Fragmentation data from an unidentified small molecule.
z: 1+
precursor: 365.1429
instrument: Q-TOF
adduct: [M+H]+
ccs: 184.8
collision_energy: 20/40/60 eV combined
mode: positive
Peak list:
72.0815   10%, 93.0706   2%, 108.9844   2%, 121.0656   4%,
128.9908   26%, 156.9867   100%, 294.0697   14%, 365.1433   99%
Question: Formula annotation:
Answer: C19H22ClFN2O2
Question: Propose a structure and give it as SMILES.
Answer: O=C(c1ccc(Cl)c(F)c1)N1CCC2(CC1)CC2C(=O)N1CCCC1
